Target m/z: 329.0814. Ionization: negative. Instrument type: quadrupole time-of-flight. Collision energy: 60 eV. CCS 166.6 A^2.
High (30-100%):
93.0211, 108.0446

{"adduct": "[M-H]-", "formula": "C13H18N2O6S", "smiles": "COCC1(C(=O)O)CCCN1S(=O)(=O)c1cncc(OC)c1"}
